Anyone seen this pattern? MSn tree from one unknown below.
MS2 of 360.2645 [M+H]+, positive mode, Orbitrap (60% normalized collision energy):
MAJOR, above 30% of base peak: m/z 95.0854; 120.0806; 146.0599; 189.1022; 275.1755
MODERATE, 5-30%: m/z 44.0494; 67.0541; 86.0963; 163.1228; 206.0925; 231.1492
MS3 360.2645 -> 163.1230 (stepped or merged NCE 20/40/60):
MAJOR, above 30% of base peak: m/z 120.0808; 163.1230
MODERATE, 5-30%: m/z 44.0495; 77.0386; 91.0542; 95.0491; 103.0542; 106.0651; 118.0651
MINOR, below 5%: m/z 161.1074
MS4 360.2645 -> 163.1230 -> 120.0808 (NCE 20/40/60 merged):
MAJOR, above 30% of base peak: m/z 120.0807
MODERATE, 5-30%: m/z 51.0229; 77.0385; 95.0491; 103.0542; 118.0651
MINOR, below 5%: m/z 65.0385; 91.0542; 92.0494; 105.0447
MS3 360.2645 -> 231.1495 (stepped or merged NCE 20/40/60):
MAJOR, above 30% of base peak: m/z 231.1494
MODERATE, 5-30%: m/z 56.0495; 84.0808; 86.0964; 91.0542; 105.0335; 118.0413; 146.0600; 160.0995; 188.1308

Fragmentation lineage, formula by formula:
C21H34N3O2+ -(C11H19NO2)-> C10H15N2+ -(C2H5N)-> C8H10N+
C21H34N3O2+ -(C7H15NO)-> C14H19N2O+
- Chemical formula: C21H33N3O2
- Annotated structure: c1cc(C(=O)NCC2CCCCC2O)ccc1N1CCN(C(C)C)CC1
